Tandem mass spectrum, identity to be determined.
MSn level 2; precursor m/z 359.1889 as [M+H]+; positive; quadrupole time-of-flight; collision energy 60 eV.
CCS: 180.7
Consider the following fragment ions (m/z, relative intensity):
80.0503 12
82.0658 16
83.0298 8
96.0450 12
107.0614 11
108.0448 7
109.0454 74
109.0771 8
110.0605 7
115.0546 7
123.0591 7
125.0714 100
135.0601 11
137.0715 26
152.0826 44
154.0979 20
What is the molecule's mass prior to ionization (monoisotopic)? 358.1805. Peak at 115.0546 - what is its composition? C9H7+. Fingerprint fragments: 109.0454 = fluorobenzyl. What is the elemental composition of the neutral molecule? C19H23FN4O2. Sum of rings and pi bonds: 10. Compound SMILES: Cn1nc(O)c2c1CN(C(=O)NCC1(Cc3ccc(F)cc3)CC1)CC2.
